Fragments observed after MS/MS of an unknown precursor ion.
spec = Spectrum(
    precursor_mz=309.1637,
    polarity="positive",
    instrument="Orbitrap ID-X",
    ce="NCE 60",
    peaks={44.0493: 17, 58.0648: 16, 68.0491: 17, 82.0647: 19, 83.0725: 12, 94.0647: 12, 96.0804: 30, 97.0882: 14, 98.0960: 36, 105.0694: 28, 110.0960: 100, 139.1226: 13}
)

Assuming [M+H]+, subtracting the adduct gives 309.1637 - 1.0073 = 308.1564 Da for the neutral.
Elemental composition C16H24N2O2S (+1.9 ppm, RDBE 6), picked from 15 formulas within 5 ppm.
Here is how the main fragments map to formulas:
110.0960 C7H12N+, loss of C9H13NO2S
105.0694 C8H9+, loss of C8H16N2O2S
98.0960 C6H12N+, loss of C10H13NO2S
97.0882 C6H11N+, loss of C10H14NO2S
96.0804 C6H10N+, loss of C10H15NO2S
82.0647 C5H8N+, loss of C11H17NO2S
68.0491 C4H6N+, loss of C12H19NO2S
58.0648 C3H8N+, loss of C13H17NO2S
44.0493 C2H6N+, loss of C14H19NO2S
Candidate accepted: Cc1ccc(S(=O)(=O)N2CC3CCN(C)CC3C2)c(C)c1, C16H24N2O2S.
